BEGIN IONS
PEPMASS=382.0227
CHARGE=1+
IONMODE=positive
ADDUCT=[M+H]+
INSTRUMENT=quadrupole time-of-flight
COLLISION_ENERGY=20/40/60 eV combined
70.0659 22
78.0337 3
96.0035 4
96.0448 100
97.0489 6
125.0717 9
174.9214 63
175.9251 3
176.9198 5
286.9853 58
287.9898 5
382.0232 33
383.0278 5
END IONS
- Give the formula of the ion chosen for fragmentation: C15H17BrN3O2S+
- Write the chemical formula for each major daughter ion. 286.9853 C10H12BrN2OS+; 174.9214 C5H4BrS+; 125.0717 C6H9N2O+; 96.0448 C5H6NO+; 70.0659 C4H8N+
- Anyone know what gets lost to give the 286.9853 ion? C5H5NO
- Molecular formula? C15H16BrN3O2S
- SMILES: O=C(NCc1cc(Br)cs1)N1CCC(Oc2ccncc2)C1
- What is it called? (3R)-N-[(4-bromothiophen-2-yl)methyl]-3-(pyridin-4-yloxy)pyrrolidine-1-carboxamide
